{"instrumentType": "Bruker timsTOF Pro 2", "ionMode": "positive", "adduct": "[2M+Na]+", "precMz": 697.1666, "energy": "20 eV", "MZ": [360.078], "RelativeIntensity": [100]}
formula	C18H15N3O2S
rdbe	13
